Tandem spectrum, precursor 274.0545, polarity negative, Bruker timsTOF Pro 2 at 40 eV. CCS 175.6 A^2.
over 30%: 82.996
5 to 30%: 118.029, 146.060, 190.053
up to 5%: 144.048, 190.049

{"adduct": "[M-H]-", "neutral_mass": "275.0616", "formula": "C14H13NO3S", "rdbe": "9", "groups": "carboxylic acid; amide; benzene ring; thiophene", "smiles": "O=C(O)CCc1ccc(NC(=O)c2cccs2)cc1", "name": "3-[4-(thiophene-2-amido)phenyl]propanoic acid"}
